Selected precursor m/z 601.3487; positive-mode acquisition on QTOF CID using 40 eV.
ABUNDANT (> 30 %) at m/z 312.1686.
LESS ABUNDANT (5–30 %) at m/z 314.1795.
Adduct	[2M+Na]+
Formula	C16H23N3O2
Fragments	312.1686 C16H23N3NaO2+
